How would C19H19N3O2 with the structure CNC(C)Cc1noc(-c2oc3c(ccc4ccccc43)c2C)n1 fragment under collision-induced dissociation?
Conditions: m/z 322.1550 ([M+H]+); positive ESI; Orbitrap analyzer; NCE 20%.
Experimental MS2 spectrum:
over 30%: 58.0648 [C3H8N+], 97.0756, 322.1551 [C19H20N3O2+]. 5 to 30%: 209.0596, 226.0858, 305.1287 [C19H17N2O2+]. up to 5%: 115.0863, 140.0814 [C6H10N3O+], 189.0658, 265.0970 [C16H13N2O2+].
